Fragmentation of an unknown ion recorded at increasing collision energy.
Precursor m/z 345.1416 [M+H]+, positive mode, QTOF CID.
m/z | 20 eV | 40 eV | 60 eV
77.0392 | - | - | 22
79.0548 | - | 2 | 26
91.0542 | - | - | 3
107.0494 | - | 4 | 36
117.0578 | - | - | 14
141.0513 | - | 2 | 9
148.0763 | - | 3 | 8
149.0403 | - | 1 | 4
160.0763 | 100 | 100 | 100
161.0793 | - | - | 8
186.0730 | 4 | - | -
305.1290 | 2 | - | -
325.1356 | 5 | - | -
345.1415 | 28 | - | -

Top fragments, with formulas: 117.0578 C8H7N+. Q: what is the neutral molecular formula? C19H18F2N2O2. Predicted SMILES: Cc1cccc2oc(CCNC(=O)Cc3cccc(C(F)F)c3)nc12.
